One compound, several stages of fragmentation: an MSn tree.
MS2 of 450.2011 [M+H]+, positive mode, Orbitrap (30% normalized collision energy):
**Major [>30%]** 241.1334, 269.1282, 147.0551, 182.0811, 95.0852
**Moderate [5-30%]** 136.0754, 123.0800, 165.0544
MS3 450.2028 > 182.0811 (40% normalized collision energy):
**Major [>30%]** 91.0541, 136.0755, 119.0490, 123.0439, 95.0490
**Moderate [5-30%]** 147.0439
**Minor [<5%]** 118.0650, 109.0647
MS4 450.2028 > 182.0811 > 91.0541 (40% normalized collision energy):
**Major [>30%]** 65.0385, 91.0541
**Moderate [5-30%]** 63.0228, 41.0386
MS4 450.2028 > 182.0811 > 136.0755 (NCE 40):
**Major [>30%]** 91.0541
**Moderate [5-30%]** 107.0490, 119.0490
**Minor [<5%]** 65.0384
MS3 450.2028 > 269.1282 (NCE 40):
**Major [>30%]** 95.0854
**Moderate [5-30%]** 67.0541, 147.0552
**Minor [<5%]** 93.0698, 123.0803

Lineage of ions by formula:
C25H28N3O5+ -(C16H16N2O2)-> C9H12NO3+ -(C2H5NO3)-> C7H7+
C25H28N3O5+ -(C16H16N2O2)-> C9H12NO3+ -(CH2O2)-> C8H10NO+
C25H28N3O5+ -(C9H11NO3)-> C16H17N2O2+
Q: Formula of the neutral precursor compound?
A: C25H27N3O5
Q: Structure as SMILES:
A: O=C(NC(Cc1ccc(O)cc1)C(=O)O)C1CCC(Cn2cnc3ccccc3c2=O)CC1
